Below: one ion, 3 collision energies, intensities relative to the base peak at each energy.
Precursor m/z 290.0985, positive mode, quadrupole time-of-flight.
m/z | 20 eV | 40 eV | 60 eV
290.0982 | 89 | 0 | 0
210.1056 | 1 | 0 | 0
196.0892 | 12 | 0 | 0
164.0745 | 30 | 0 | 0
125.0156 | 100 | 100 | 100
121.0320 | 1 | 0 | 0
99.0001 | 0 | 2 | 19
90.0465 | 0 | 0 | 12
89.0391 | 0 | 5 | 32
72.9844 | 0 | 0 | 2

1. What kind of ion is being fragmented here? [M+H]+
2. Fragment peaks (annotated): 196.0892 C11H15ClN+; 164.0745 C6H14NO2S+; 125.0156 C7H6Cl+; 90.0465 C7H6+; 89.0391 C7H5+
3. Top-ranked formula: C13H20ClNO2S
4. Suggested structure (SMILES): CCN(Cc1ccccc1Cl)C(C)CS(C)(=O)=O
